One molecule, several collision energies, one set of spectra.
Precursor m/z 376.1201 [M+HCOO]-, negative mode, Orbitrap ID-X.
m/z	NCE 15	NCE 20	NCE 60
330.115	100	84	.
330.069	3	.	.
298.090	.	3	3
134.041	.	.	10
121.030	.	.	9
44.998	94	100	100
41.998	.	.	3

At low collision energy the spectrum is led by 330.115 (C18H17FNO4-); at high energy, 44.998 (CHO2-) takes over.
Which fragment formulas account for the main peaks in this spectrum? 330.115 C18H17FNO4-; 134.041 C8H5FN-; 44.998 CHO2-
Candidate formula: C18H18FNO4
Which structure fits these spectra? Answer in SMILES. COC(=O)c1ccc(C(=O)NCC(OC)c2cccc(F)c2)cc1
